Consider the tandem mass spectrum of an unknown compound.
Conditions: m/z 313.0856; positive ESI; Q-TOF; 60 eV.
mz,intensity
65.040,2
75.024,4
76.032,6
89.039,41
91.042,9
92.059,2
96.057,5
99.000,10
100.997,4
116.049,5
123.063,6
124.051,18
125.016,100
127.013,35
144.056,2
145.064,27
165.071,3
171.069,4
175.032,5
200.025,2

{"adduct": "[M+H]+", "formula": "C16H13ClN4O", "smiles": "c1(-n2ccnn2)cccc(C(=O)NCc2ccc(Cl)cc2)c1"}
